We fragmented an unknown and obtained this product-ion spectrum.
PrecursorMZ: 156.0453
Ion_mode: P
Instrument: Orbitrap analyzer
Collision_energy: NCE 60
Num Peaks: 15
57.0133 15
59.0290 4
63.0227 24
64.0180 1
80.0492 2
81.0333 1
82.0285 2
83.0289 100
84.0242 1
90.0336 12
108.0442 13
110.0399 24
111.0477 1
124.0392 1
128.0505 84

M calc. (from [M+H]+): 156.0453 - 1.0073 = 155.0380 Da
One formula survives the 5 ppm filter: C7H6FNO2, -1.5 ppm off, RDBE 5.
Reading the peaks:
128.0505 C6H7FNO+, loss of carbon monoxide (CO)
110.0399 C6H5FN+, loss of formic acid (or H2O + CO) (CH2O2)
108.0442 C6H6NO+, loss of CHFO
90.0336 C6H4N+, loss of CH3FO2
63.0227 C5H3+, loss of C2H4FNO2
Give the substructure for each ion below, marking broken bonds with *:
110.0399 *Cc1ccc(F)cn1
90.0336 *Cc1ccc(*)cn1
Identified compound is 2-(5-FLUOROPYRIDIN-2-YL)ACETIC ACID; C7H6FNO2; O=C(O)Cc1ccc(F)cn1
